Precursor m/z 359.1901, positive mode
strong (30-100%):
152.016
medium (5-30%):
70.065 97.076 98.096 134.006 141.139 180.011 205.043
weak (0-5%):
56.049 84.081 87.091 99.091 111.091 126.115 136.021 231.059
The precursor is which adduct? [M+H]+. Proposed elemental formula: C19H26N4OS. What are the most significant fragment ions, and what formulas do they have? 141.139 C8H17N2+; 134.006 C7H4NS+; 98.096 C6H12N+; 97.076 C5H9N2+; 70.065 C4H8N+. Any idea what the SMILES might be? CC(C)N1CCN(C2CCN(C(=O)c3nccc4ccsc34)C2)CC1. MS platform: Orbitrap ID-X. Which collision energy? NCE 60%.
